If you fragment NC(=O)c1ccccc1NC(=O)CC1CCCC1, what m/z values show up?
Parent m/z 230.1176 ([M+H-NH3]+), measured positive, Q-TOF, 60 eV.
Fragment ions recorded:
>30% at m/z 65.039 [C5H5+] 92.050 [C6H6N+].
5-30% at m/z 76.031 [C6H4+] 83.085 [C6H11+] 89.039 [C7H5+] 104.026 [C7H4O+] 116.050 [C8H6N+] 120.045 [C7H6NO+].
<5% at m/z 144.045 [C9H6NO+].
Ion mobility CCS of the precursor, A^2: 151.8
